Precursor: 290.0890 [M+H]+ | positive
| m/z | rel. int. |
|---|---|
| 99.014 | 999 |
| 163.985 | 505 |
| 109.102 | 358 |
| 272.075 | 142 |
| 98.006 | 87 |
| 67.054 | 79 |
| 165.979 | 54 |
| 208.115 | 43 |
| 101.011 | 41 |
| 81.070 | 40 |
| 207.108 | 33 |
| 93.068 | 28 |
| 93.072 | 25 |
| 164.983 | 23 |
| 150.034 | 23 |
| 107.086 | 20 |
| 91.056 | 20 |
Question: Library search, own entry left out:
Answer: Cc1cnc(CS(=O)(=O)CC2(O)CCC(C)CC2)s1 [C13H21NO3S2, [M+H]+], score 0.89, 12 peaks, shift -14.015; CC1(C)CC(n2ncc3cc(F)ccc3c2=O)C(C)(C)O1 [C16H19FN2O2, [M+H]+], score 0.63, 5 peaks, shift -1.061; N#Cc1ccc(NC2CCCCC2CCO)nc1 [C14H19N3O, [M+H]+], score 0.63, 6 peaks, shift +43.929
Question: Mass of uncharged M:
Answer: 289.0806
Question: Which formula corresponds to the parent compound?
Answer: C12H19NO3S2
Question: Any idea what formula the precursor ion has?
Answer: C12H20NO3S2+
Question: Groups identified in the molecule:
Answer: sulfone, alcohol, thiazole
Question: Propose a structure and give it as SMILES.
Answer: CC1CCC(O)(CS(=O)(=O)Cc2nccs2)CC1
Question: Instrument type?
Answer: Bruker timsTOF Pro 2
Question: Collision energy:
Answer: 20/40/60 eV combined
Question: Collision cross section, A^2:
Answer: 163.7
